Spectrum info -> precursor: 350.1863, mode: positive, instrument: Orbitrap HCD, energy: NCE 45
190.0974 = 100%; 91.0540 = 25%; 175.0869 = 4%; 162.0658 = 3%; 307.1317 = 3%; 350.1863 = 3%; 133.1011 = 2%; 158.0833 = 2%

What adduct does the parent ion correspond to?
[M+H]+
Neutral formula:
C21H23N3O2
Product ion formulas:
190.0974 C10H12N3O+, 162.0658 C8H8N3O+, 91.0540 C7H7+
Candidate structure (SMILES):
c1c(C)n2c(c(-c3noc(C(c4ccccc4)C(C)C)n3)c1=O)CCC2
